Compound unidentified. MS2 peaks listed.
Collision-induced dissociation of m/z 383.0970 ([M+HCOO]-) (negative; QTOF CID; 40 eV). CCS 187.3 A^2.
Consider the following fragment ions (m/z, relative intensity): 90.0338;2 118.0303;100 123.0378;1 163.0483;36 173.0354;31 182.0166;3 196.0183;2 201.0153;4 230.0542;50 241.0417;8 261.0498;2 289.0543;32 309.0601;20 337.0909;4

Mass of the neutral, [M+HCOO]- basis: 383.0970 - 44.9982 = 338.0988 Da
formula_candidates=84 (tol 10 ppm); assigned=C15H13F3N4O2; error=-0.8 ppm; rdbe=10
Peak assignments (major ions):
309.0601 C13H8F3N4O2-, loss of C3H6O2
289.0543 C13H7F2N4O2-, loss of C3H7FO2
173.0354 C9H5N2O2-, loss of C7H9F3N2O2
163.0483 C6H6F3N2-, loss of C10H8N2O4
118.0303 C7H4NO-, loss of C9H10F3N3O3
All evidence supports C15H13F3N4O2 with the connectivity CCn1cc(C(=O)NCc2nc3ccccc3o2)c(C(F)(F)F)n1.
